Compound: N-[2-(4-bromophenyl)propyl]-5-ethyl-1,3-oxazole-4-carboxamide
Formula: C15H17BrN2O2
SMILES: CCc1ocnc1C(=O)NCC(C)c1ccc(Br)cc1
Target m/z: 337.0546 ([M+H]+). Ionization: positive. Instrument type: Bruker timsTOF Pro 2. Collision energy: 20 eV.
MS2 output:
peak_mz: 118.078 124.040 141.067 168.965 181.097 196.997 337.055
height: 0.08 0.62 0.35 0.95 0.02 1.00 0.55
CCS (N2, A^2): 164.3
